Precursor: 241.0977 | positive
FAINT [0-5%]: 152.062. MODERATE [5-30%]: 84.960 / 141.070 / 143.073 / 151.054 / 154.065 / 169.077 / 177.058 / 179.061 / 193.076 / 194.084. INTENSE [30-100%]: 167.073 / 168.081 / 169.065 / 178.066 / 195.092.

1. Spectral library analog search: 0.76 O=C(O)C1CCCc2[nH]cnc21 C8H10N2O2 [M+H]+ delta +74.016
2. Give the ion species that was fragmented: [M+H]+
3. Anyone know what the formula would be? C14H12N2O2
4. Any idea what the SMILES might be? Nc1ccc(C=Cc2cccc(C(=O)O)n2)cc1
5. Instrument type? Orbitrap ID-X
6. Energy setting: 60% (normalized)
